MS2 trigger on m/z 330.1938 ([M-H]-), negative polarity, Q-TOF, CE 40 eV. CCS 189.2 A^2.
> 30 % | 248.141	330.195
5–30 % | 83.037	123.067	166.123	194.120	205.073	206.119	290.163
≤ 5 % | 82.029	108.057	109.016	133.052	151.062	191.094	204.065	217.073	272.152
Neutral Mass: 331.2008
Formula: C17H25N5O2
Rdbe: 8
Groups: amide, lactam
Smiles: CC1CCC(N2CC(C(=O)Nc3nncn3C3CC3)CC2=O)CC1
Name: N-(4-cyclopropyl-4H-1,2,4-triazol-3-yl)-1-(4-methylcyclohexyl)-5-oxopyrrolidine-3-carboxamide
